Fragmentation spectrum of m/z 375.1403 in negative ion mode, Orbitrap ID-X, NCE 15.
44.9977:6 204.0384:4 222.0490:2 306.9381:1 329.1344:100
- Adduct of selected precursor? [M+HCOO]-
- Which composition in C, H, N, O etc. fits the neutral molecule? C13H17F3N6O
- Elucidated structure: CCc1nn(C)cc1NC(=O)NCc1cc(C(F)(F)F)nn1C
- What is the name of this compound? 3-(3-ethyl-1-methyl-1H-pyrazol-4-yl)-1-{[1-methyl-3-(trifluoromethyl)-1H-pyrazol-5-yl]methyl}urea
